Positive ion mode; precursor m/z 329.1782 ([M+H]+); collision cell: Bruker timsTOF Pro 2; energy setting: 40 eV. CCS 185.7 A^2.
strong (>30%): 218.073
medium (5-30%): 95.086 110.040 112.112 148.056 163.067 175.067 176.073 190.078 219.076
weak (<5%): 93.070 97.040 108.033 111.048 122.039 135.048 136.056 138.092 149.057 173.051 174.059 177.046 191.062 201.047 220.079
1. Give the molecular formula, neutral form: C18H21FN4O
2. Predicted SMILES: Cc1c(NC(=O)N2CC3CCCC3C2)cnn1-c1ccc(F)cc1
3. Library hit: (3aR,6aS)-N-[1-(4-fluorophenyl)-5-methyl-1H-pyrazol-4-yl]-octahydrocyclopenta[c]pyrrole-2-carboxamide
